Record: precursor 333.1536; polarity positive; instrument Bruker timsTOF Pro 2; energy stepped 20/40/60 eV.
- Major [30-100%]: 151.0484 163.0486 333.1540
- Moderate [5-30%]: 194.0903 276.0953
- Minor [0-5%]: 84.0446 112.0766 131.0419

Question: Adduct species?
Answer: [M+H]+
Question: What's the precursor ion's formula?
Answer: C14H20F3N4O2+
Question: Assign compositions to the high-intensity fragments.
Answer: 276.0953 C11H13F3N3O2+; 194.0903 C7H11F3N3+; 163.0486 C6H6F3N2+; 151.0484 C5H6F3N2+; 84.0446 C4H6NO+
Question: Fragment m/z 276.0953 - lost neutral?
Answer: C3H7N
Question: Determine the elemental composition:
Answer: C14H19F3N4O2
Question: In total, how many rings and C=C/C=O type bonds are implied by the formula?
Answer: 6
Question: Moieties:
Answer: amide; lactam; imidazole; trifluoromethyl
Question: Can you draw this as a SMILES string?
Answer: CCN1CC(C(=O)N(C)Cc2nccn2CC(F)(F)F)CC1=O
Question: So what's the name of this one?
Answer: 1-ethyl-N-methyl-5-oxo-N-{[1-(2,2,2-trifluoroethyl)-1H-imidazol-2-yl]methyl}pyrrolidine-3-carboxamide
